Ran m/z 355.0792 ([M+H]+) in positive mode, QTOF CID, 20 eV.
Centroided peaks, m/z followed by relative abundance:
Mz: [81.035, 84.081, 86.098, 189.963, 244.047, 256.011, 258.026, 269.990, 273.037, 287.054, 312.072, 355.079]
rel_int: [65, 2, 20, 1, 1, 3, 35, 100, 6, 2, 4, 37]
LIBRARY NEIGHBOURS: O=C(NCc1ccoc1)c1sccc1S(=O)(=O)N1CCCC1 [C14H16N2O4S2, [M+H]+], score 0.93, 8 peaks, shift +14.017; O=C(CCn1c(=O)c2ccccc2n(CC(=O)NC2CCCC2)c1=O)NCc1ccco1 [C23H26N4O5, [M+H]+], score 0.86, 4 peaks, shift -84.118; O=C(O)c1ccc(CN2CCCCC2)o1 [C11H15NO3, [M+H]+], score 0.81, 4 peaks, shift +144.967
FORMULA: C15H18N2O4S2
PRECURSOR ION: C15H19N2O4S2+
FRAGMENTS: 273.037 C10H13N2O3S2+; 269.990 C10H8NO4S2+; 258.026 C10H12NO3S2+; 86.098 C5H12N+; 81.035 C5H5O+
NEUTRAL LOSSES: C5H11N (piperidine) to 269.990
SMILES: O=C(NCc1ccoc1)c1sccc1S(=O)(=O)N1CCCCC1
